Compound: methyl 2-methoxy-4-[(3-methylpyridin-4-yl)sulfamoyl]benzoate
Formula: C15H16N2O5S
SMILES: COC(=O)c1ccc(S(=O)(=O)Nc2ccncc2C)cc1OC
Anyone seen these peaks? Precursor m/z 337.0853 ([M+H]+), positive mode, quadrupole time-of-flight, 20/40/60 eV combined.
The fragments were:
79.0421 <2> <C5H5N+>, 80.0500 <17> <C5H6N+>, 81.0576 <7>, 107.0606 <7> <C6H7N2+>, 108.0687 <74> <C6H8N2+>, 241.0981 <4>, 305.0594 <2> <C14H13N2O4S+>, 337.0864 <100> <C15H17N2O5S+>
Collision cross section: 184.7
